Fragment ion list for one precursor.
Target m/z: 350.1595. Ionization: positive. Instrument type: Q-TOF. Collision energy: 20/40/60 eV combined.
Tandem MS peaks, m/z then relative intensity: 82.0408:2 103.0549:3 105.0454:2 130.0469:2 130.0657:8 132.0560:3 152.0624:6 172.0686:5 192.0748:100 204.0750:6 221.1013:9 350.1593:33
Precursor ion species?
[M+H]+
Neutral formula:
C17H18F3N5
Putative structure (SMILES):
C1Cc2nnc(CNC(C)c3ccc(C#N)cc3)n2CC1C(F)(F)F
